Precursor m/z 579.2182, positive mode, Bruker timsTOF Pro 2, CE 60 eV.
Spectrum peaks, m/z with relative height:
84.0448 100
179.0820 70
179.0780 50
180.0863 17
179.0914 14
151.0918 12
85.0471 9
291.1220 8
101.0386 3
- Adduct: [2M+H]+
- What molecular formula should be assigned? C14H15N3O4
- Best-matching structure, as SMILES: CC1Oc2ccc(NC(=O)C3CCC(=O)N3)cc2NC1=O
